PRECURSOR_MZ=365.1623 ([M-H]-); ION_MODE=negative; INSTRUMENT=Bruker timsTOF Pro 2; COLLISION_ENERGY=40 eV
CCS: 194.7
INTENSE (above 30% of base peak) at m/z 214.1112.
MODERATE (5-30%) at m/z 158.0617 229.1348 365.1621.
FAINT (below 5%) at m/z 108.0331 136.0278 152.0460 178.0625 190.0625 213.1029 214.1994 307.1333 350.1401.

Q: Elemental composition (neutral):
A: C20H22N4O3
Q: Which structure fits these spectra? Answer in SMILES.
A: COc1ccc2[nH]cc(C3CCN(C(=O)c4cc(C(N)=O)c[nH]4)CC3)c2c1
Q: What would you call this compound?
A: 5-[4-(5-methoxy-1H-indol-3-yl)piperidine-1-carbonyl]-1H-pyrrole-3-carboxamide
